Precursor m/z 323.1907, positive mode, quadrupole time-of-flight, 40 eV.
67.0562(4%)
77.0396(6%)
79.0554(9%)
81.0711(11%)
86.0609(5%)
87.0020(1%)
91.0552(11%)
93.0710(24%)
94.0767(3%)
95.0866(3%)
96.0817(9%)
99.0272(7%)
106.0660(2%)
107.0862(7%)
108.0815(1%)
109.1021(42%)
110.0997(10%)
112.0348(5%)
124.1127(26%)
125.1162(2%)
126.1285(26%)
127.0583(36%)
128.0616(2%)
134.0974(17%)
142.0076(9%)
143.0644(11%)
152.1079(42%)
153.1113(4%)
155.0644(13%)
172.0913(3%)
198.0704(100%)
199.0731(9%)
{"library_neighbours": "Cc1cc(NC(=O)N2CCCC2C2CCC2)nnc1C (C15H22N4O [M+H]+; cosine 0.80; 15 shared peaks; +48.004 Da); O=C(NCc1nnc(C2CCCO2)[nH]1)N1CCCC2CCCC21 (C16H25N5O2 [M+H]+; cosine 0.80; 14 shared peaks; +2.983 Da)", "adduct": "[M+H]+", "formula": "C16H26N4OS", "fragments": "198.0704 C8H12N3OS+; 155.0644 C7H11N2S+; 152.1079 C9H14NO+; 134.0974 C9H12N+; 126.1285 C8H16N+; 124.1127 C8H14N+; 109.1021 C8H13+; 93.0710 C7H9+", "groups": "urea; pyrrolidine", "name": "N-[(5-tert-butyl-1,3,4-thiadiazol-2-yl)methyl]-2-cyclobutylpyrrolidine-1-carboxamide", "smiles": "CC(C)(C)c1nnc(CNC(=O)N2CCCC2C2CCC2)s1"}
